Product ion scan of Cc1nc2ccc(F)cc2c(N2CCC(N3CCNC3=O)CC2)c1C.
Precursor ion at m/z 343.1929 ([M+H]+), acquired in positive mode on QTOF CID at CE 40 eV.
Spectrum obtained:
{125.072 = 1.000 (C6H9N2O+), 153.103 = 0.424 (C8H13N2O+), 176.088 = 0.165 (C11H11FN+), 191.099 = 0.224 (C11H12FN2+), 203.099 = 0.575 (C12H12FN2+), 215.098 = 0.125 (C13H12FN2+), 257.145 = 0.504 (C16H18FN2+), 343.193 = 0.552 (C19H24FN4O+)}
CCS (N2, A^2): 181.7
